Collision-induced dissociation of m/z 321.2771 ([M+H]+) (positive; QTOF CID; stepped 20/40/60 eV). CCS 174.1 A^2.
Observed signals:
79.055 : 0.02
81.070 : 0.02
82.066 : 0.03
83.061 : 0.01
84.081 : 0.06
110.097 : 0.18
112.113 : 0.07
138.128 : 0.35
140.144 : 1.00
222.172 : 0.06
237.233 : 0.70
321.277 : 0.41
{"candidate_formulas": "C16H37ClN4 (-2.7 ppm), C17H32N6 (+3.1 ppm), C16H36N2O4 (+7.2 ppm), C18H37FO3 (-8.9 ppm); 8 CHNOPSFCl formulas within 10 ppm", "formula": "C17H32N6", "smiles": "CC1CCCCN1CCC1CCN(C(C)c2nnnn2C)CC1"}
